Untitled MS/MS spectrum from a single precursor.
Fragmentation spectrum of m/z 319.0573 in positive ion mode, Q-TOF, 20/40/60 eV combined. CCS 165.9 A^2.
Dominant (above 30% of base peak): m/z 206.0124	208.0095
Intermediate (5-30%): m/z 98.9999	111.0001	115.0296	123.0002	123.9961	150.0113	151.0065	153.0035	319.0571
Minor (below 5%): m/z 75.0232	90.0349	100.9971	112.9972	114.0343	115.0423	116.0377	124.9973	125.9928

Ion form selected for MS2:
[M+H]+
What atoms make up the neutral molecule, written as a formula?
C12H10ClF3N4O
Structure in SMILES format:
CN(CC(F)(F)F)C(=O)c1cnn(-c2cccc(Cl)c2)n1
